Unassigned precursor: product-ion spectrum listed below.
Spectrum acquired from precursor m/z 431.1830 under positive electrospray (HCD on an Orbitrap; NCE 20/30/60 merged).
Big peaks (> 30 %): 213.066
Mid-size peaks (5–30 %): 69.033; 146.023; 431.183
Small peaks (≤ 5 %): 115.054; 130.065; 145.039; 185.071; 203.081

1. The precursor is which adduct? [M+H]+
2. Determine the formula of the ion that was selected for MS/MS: C23H23N6O3+
3. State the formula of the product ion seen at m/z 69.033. C4H5O+
4. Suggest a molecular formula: C23H22N6O3
5. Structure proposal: O=C(c1ccc(-c2noc(C3CC3)n2)cc1)N1CCCN(c2nc3ncccc3o2)CC1
6. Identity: 1-[4-(5-CYCLOPROPYL-1,2,4-OXADIAZOL-3-YL)BENZOYL]-4-{[1,3]OXAZOLO[4,5-B]PYRIDIN-2-YL}-1,4-DIAZEPANE
